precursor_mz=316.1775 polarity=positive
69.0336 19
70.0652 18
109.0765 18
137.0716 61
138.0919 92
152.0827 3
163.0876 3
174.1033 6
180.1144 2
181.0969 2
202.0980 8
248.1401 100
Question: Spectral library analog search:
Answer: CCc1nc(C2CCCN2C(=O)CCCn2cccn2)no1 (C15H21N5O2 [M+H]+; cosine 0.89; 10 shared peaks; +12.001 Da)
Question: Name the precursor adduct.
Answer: [M+H]+
Question: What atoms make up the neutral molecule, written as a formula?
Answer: C16H21N5O2
Question: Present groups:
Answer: amide, pyrrolidine, pyrazole
Question: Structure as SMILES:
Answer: O=C(CCCn1cccn1)N1CCCC1c1noc(C2CC2)n1
Question: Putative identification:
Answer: 1-[2-(5-cyclopropyl-1,2,4-oxadiazol-3-yl)pyrrolidin-1-yl]-4-(1H-pyrazol-1-yl)butan-1-one
Question: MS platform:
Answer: Bruker timsTOF Pro 2
Question: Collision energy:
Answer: 40 eV
Question: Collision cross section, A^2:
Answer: 175.2
